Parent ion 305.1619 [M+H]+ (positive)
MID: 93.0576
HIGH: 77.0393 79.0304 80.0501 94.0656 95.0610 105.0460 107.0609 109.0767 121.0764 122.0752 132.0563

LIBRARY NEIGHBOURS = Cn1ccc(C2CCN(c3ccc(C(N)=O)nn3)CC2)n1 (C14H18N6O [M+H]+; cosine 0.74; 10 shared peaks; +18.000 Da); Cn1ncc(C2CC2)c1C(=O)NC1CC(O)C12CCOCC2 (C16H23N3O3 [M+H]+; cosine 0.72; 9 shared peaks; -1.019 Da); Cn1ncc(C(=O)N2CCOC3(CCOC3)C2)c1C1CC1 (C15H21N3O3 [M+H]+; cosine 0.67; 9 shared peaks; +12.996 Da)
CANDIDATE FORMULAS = C10H23F3N4OS (+0.5 ppm), C13H25N2O4P (-1.9 ppm), C15H20N4O3 (+3.6 ppm), C14H24O7 (+8.0 ppm); 22 CHNOPSFCl formulas within 10 ppm
FORMULA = C15H20N4O3
FRAGMENTS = 121.0764 C7H9N2+; 109.0767 C6H9N2+; 107.0609 C6H7N2+; 105.0460 C6H5N2+; 95.0610 C5H7N2+; 94.0656 C6H8N+; 80.0501 C5H6N+; 79.0304 C4H3N2+
SMILES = COCc1nocc1C(=O)N1CCC(c2c[nH]nc2C)CC1
NAME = 1-[3-(methoxymethyl)-1,2-oxazole-4-carbonyl]-4-(3-methyl-1H-pyrazol-4-yl)piperidine
INSTRUMENT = Bruker timsTOF Pro 2
COLLISION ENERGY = 60 eV
CCS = 173.6
